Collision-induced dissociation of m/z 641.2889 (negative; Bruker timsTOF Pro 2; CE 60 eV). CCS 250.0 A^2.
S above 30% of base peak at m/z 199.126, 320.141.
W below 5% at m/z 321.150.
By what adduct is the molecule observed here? [2M-H]-
If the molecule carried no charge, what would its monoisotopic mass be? 321.1477
State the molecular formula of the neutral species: C19H19N3O2
Rings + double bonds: 12
Inferred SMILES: O=C(c1cccnc1O)N1CCC(c2c[nH]c3ccccc23)CC1
Which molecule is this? 3-[4-(1H-indol-3-yl)piperidine-1-carbonyl]pyridin-2-ol
